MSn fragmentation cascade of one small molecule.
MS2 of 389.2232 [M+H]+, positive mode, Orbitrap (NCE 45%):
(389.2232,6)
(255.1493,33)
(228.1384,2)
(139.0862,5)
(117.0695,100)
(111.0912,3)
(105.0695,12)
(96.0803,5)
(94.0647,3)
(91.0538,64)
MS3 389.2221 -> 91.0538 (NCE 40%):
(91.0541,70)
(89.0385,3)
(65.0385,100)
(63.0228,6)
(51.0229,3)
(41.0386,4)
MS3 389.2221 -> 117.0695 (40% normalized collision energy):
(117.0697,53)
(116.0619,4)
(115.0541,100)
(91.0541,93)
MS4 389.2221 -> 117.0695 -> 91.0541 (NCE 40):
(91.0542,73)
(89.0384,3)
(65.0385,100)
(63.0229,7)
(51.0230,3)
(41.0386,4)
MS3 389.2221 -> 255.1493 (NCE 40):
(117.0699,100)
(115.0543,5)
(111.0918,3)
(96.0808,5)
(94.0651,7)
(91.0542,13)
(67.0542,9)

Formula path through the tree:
C25H29N2O2+ -(C18H22N2O2)-> C7H7+
C25H29N2O2+ -(C16H20N2O2)-> C9H9+ -(C2H2)-> C7H7+
C25H29N2O2+ -(C9H10O)-> C16H19N2O+
Molecular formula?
C25H28N2O2
Inferred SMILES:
c1ccc(CC2COC(C3(C4=NC(Cc5ccccc5)CO4)CCCC3)=N2)cc1
